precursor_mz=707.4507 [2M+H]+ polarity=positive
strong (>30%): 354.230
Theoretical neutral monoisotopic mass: 353.2216
Candidate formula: C20H27N5O
Key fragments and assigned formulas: 354.230 C20H28N5O+
Which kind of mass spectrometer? Bruker timsTOF Pro 2
CE: 20 eV
Collision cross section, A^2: 263.5
